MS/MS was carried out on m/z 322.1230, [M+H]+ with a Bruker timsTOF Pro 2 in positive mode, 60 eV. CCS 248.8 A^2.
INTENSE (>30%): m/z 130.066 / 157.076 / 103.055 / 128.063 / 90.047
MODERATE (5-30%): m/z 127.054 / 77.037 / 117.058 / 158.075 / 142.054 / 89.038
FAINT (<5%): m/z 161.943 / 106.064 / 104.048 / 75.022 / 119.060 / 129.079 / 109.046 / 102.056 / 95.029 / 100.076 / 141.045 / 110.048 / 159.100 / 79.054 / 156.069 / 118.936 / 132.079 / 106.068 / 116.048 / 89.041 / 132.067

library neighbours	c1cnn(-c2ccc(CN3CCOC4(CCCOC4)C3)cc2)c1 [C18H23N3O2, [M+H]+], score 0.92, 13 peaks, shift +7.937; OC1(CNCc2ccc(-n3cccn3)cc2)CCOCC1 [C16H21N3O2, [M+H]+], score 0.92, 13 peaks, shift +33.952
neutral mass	321.1147
formula	C15H19N3O3S
groups	amide, sulfone, benzene ring, pyrazole
smiles	CC(C(=O)N(C)C)S(=O)(=O)Cc1ccc(-n2cccn2)cc1
